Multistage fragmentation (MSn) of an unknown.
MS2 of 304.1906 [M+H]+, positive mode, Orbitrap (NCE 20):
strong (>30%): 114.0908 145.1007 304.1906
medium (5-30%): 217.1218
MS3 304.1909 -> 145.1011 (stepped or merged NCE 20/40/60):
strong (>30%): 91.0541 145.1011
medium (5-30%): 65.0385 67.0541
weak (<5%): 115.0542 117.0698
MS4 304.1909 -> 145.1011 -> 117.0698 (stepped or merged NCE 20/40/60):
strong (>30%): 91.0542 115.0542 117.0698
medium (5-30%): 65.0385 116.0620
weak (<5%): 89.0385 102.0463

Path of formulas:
C18H26NO3+ -(C7H13NO3)-> C11H13+ -(C2H4)-> C9H9+
1. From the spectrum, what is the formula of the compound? C18H25NO3
2. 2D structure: O=C(OCCN1CCOCC1)C1(c2ccccc2)CCCC1
